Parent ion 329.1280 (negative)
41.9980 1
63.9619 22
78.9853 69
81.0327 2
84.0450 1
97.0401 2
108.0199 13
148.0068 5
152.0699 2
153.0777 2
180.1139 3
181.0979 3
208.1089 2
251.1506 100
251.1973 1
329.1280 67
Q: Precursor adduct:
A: [M-H]-
Q: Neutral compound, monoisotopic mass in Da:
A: 330.1362
Q: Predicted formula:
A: C13H22N4O4S
Q: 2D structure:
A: CN(CC(=O)Nc1cnn(CC2CCOCC2)c1)S(C)(=O)=O
Q: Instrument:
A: Orbitrap ID-X
Q: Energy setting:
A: merged NCE 20/30/60
